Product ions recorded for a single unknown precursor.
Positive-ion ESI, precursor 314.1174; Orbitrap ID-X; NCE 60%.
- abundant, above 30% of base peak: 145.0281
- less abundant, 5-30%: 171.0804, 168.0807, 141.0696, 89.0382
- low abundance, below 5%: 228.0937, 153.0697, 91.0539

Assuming [M+H]+, subtracting the adduct gives 314.1174 - 1.0073 = 313.1101 Da for the neutral.
Mass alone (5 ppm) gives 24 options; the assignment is C21H15NO2, error -0.5 ppm, RDBE 15.
Peak-by-peak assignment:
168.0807 C12H10N+, loss of C9H6O2
145.0281 C9H5O2+, loss of C12H11N
141.0696 C11H9+, loss of C10H7NO2
91.0539 C7H7+, loss of C14H9NO2; benzyl/tropylium
89.0382 C7H5+, loss of C14H11NO2
Pieces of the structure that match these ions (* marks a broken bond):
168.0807 *Nc1ccc2c3c(cccc13)CC2
145.0281 *C(=O)c1cc2ccccc2o1
What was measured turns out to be O=C(Nc1ccc2c3c(cccc13)CC2)c1cc2ccccc2o1, i.e. C21H15NO2.
